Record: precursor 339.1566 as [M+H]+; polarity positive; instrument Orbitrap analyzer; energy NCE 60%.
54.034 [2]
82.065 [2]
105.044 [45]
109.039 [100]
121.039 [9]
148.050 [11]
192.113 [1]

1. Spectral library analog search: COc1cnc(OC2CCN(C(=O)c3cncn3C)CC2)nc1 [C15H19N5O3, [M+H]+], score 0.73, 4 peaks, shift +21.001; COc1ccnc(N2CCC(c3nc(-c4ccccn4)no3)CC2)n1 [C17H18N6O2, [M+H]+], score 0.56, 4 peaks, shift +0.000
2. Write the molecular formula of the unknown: C17H18N6O2
3. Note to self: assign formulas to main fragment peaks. 148.050 C7H6N3O+, 121.039 C6H5N2O+, 109.039 C5H5N2O+, 105.044 C6H5N2+
4. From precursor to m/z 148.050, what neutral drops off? C10H13N3O
5. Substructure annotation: amide, pyridine, piperidine, pyrazole
6. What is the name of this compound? 4-{5-[1-(1-METHYL-1H-PYRAZOLE-5-CARBONYL)PIPERIDIN-2-YL]-1,2,4-OXADIAZOL-3-YL}PYRIDINE
7. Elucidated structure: C1(c2nc(-c3ccncc3)no2)CCCCN1C(=O)c1ccnn1C
